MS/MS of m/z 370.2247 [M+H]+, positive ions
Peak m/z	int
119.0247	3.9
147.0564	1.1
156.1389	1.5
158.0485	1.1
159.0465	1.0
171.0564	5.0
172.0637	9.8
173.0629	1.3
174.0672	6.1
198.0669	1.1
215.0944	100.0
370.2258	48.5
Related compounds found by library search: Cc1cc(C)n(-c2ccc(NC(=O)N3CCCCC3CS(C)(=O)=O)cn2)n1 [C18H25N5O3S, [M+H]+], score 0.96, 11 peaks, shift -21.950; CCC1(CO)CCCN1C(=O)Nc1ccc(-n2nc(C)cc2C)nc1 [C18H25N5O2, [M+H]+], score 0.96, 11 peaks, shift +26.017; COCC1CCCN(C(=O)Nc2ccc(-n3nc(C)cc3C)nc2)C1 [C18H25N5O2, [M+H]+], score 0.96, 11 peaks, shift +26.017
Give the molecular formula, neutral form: C20H27N5O2
Exercise: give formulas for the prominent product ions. 215.0944 C11H11N4O+, 174.0672 C9H8N3O+, 171.0564 C10H7N2O+
Anyone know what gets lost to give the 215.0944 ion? C9H17NO
Elucidated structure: Cc1cc(C)n(-c2ccc(NC(=O)N3CCCC4(CCOCC4)C3)cn2)n1
Which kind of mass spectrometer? Bruker timsTOF Pro 2
Energy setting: stepped 20/40/60 eV
Collision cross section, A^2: 199.7
